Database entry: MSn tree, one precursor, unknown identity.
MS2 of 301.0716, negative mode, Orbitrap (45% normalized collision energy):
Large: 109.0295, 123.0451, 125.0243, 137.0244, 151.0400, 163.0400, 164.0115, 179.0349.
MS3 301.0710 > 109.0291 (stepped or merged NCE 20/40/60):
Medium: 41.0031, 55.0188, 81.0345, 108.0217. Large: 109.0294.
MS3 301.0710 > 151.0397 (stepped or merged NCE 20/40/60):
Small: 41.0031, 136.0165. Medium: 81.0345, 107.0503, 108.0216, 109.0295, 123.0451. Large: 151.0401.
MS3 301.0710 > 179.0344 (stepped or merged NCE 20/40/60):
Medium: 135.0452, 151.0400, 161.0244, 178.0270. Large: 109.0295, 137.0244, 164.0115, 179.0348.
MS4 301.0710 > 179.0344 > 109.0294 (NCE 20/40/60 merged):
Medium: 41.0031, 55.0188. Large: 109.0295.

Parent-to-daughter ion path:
C16H13O6- -(C10H8O4)-> C6H5O2-
C16H13O6- -(C8H6O3)-> C8H7O3-
C16H13O6- -(C7H6O2)-> C9H7O4- -(C3H2O2)-> C6H5O2-
The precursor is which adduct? [M-H]-
Which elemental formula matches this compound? C16H14O6
Canonical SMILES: c1(O)cc2c(cc1O)CC1(O)COc3c(ccc(O)c3O)C21
Which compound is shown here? Hematoxylin
Note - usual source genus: Haematoxylum
